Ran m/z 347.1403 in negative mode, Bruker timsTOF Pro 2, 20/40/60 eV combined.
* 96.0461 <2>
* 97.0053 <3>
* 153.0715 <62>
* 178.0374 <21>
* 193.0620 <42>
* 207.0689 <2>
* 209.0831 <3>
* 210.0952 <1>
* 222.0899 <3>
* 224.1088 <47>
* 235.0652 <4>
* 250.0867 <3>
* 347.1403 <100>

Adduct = [M-H]-
Neutral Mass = 348.1474
Formula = C21H20N2O3
Fragments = 224.1088 C15H14NO-, 193.0620 C9H9N2O3-, 153.0715 C12H9-
Smiles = o1cccc1CNC(=O)CN(C)C(=O)c1ccc(-c2ccccc2)cc1
